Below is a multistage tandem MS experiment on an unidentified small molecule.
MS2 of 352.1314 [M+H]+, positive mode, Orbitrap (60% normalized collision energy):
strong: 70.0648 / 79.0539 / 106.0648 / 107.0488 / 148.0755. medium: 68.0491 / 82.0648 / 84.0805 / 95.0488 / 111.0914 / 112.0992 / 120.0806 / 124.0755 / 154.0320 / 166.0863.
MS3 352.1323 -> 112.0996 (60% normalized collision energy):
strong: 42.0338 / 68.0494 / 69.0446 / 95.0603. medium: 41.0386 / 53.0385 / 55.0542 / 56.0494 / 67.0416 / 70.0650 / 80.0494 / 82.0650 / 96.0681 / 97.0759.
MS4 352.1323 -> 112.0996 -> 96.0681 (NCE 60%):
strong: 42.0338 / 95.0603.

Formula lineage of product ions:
C16H22N3O4S+ -(C10H10NO4S)-> C6H12N2+ -(CH4)-> C5H8N2+
FORMULA: C16H21N3O4S
SMILES: CC(=O)Nc1cc(S(=O)(=O)N2CCN(C3CC3)C(=O)C2)ccc1C
